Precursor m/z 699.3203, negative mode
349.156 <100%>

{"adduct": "[2M-H]-", "formula": "C21H22N2O3", "smiles": "O=C(c1ccc2oc(=O)[nH]c2c1)N(Cc1ccccc1)C1CCCCC1", "instrument": "Bruker timsTOF Pro 2", "collision_energy": "60 eV", "ccs": "266.1"}
